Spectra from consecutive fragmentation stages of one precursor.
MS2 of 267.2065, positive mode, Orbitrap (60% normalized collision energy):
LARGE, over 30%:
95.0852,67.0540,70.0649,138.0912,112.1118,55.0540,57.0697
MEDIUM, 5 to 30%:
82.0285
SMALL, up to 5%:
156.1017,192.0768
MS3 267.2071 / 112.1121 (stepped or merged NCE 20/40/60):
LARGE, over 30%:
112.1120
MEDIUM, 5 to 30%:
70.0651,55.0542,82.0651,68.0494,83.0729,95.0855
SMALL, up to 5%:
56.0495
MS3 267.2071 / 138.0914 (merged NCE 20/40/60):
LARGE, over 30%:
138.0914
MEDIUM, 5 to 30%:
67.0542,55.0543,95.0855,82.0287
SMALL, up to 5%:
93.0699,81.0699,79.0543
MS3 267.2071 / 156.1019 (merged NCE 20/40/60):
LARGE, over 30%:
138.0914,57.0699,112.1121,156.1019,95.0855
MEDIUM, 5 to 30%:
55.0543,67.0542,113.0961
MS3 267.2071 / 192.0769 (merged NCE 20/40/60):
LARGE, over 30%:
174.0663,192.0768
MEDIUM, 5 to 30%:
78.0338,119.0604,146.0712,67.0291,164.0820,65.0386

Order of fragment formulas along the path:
C15H27N2O2+, minus C8H13NO2 gives C7H14N+
C15H27N2O2+, minus C7H15NO gives C8H12NO+
C15H27N2O2+, minus C7H13N gives C8H14NO2+
adduct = [M+H]+
formula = C15H26N2O2
smiles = CC1(C)CN(C(=O)NCC2=CCCCC2)CCC1O
